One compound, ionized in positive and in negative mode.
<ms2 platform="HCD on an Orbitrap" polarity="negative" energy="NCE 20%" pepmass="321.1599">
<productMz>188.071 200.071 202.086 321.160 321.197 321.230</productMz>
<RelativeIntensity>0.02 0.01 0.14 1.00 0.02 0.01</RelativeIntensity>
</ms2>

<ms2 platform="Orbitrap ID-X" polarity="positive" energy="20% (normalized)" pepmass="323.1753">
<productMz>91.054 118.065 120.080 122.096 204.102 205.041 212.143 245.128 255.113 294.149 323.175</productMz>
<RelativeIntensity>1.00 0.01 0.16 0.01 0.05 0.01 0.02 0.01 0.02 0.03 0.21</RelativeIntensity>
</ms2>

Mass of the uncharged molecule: 322.1672 from 321.1599 as [M-H]-, 322.1680 from 323.1753 as [M+H]+.
- Neutral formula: C20H22N2O2
- Formula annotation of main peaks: from the [M-H]- precursor, 202.086 C12H12NO2-
- SMILES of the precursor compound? Cc1cccc(C)c1NC(=O)C1CC(=O)N(Cc2ccccc2)C1
